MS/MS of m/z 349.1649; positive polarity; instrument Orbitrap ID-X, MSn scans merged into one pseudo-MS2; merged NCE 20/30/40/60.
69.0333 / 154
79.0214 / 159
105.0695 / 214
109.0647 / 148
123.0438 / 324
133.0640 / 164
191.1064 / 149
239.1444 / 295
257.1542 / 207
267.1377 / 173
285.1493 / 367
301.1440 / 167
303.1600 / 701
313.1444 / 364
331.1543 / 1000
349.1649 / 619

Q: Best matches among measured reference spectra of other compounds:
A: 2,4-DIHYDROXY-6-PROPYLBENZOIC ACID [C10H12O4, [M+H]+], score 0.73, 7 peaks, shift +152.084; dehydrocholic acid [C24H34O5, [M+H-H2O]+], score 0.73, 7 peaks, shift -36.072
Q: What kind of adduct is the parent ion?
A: [M+H]+
Q: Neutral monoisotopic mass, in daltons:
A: 348.1573
Q: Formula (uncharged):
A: C19H24O6
Q: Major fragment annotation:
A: 331.1543 C19H23O5+; 313.1444 C19H21O4+; 303.1600 C18H23O4+; 285.1493 C18H21O3+; 123.0438 C7H7O2+
Q: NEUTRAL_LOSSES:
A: H2O (water) to 331.1543; H4O2 (two waters) to 313.1444; CH2O2 (formic acid (or H2O + CO)) to 303.1600
Q: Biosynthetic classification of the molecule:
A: Terpenoids > Triterpenoids
Q: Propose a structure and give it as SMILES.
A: CC1=CC(=O)C(O)C2(C)C1CC(=O)C1(C)C3C(=O)OC(C3C)C(O)C12
Q: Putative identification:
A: Eurycomalactone
Q: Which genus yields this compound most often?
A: Eurycoma
